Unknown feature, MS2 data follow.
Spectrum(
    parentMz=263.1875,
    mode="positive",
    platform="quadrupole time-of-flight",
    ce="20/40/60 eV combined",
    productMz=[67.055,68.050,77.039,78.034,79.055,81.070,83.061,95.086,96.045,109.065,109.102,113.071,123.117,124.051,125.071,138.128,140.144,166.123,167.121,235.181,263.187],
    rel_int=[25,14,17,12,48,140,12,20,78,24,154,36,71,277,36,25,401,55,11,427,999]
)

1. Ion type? [M+H]+
2. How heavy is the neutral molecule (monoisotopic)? 262.1794
3. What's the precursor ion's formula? C14H23N4O+
4. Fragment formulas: 140.144 C9H18N+, 124.051 C5H6N3O+, 109.102 C8H13+, 96.045 C5H6NO+, 81.070 C6H9+
5. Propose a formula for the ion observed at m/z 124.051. C5H6N3O+
6. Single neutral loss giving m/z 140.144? C5H5N3O
7. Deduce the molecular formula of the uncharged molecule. C14H22N4O
8. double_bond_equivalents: 6
9. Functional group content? amide, pyrrolidine
10. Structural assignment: CC1(C)CN(C(=O)CCc2c[nH]nn2)C2CCCC21
